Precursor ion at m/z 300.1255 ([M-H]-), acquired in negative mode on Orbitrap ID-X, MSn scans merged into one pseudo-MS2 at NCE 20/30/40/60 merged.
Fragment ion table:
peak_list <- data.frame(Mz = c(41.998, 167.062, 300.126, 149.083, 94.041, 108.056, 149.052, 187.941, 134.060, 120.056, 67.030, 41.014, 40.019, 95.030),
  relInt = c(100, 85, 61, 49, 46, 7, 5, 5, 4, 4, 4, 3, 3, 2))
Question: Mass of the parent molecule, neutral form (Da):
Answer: 301.1339
Question: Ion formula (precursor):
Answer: C15H15FN5O-
Question: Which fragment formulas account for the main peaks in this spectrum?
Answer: 149.083 C7H9N4-, 94.041 C4H4N3-, 41.998 CNO-
Question: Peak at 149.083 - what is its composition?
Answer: C7H9N4-
Question: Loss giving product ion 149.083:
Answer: C8H6FNO
Question: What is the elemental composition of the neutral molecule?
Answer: C15H16FN5O
Question: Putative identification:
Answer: 1-[(4-fluorophenyl)methyl]-3-[1-(pyrazin-2-yl)azetidin-3-yl]urea
Question: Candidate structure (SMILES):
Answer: O=C(NCc1ccc(F)cc1)NC1CN(c2cnccn2)C1
